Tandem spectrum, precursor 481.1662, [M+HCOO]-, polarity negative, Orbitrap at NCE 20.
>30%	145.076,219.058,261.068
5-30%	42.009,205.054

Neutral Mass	436.1681
Formula	C22H24N6O2S
Rdbe	14
Smiles	N(CCc1c[nH]c2cc(OC)ccc12)C(=O)CSc1nnnn1-c1ccccc1CC
